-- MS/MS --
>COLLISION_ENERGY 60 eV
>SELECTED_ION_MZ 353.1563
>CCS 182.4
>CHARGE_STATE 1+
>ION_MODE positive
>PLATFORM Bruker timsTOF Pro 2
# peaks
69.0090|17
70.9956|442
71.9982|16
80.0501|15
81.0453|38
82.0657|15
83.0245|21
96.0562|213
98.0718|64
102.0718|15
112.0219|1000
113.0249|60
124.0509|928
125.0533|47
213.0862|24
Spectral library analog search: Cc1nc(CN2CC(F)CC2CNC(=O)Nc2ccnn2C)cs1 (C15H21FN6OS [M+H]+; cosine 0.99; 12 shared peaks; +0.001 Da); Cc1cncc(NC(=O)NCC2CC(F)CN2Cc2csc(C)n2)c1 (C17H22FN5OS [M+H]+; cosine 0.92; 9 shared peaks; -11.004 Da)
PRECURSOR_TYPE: [M+H]+
Candidate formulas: C9H20F4N6O4 (+2.3 ppm), C15H21FN6OS (+2.5 ppm), C18H20N6S (+5.7 ppm), C13H25ClN4O5 (-6.6 ppm), C17H24N2O4S (+9.5 ppm); 62 CHNOPSFCl formulas within 10 ppm
Empirical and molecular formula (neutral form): C15H21FN6OS
Proposed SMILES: c1(NC(=O)NCC2CC(F)CN2Cc2csc(C)n2)ccn(C)n1
